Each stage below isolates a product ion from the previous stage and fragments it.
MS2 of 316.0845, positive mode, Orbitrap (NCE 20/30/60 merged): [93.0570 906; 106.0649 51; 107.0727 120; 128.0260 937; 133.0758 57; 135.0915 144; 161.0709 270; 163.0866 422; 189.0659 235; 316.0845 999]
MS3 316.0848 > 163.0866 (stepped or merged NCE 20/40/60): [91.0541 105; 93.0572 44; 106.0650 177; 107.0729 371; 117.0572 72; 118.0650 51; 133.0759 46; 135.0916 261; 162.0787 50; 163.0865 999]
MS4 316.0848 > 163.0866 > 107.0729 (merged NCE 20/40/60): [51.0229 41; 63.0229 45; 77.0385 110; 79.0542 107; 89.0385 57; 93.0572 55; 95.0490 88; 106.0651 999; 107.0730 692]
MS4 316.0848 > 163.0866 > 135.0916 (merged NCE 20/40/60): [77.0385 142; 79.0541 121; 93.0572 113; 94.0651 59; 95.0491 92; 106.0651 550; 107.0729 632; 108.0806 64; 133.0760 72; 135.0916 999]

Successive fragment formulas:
C16H15ClN3O2+ -(C7H4ClNO)-> C9H11N2O+ -(C2H2NO)-> C7H9N+
C16H15ClN3O2+ -(C7H4ClNO)-> C9H11N2O+ -(CO)-> C8H11N2+
1. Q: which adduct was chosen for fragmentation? [M+H]+
2. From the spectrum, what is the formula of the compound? C16H14ClN3O2
3. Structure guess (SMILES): CN1C(=O)Cc2cc(NC(=O)Nc3cccc(Cl)c3)ccc21
